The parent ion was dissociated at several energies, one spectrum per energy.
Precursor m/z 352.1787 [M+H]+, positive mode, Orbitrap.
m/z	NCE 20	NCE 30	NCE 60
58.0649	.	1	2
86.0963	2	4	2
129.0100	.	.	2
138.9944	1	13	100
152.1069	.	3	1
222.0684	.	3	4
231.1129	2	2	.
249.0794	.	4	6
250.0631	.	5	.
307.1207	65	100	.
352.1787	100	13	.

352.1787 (C18H27ClN3O2+) dominates at low energy and 138.9944 (C7H4ClO+) at high energy.
Q: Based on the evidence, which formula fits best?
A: C18H26ClN3O2
Q: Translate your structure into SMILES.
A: CN(C)CCCNC(=O)C1CCN(C(=O)c2ccccc2Cl)CC1
